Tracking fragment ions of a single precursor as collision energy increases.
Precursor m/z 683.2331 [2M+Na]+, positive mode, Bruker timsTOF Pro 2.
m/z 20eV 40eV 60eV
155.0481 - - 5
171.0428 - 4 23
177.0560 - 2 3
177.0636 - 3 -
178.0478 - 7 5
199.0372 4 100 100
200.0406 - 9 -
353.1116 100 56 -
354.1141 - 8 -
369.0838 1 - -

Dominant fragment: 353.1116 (C17H18N2NaO5+) at low energy, 199.0372 (C10H8NaO3+) at high energy.
fragments	353.1116 C17H18N2NaO5+, 199.0372 C10H8NaO3+, 171.0428 C9H8NaO2+
formula	C17H18N2O5
smiles	CC(C)c1cc(C(=O)NC(C(=O)O)c2ccc3c(c2)CCO3)no1
